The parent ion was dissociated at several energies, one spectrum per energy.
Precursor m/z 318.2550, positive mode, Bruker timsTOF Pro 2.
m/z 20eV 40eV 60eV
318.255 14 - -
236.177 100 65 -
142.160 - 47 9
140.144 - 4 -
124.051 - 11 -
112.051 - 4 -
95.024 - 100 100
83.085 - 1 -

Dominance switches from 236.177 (C13H22N3O+) to 95.024 (C4H3N2O+) across the collision energy range.
- So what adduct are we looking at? [M+H]+
- Fragment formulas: 236.177 C13H22N3O+, 142.160 C9H20N+, 124.051 C5H6N3O+, 95.024 C4H3N2O+
- Predicted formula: C19H31N3O
- What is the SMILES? CC(C)(C)CC1CCN(C(=O)c2ccn(C3CCCCC3)n2)C1
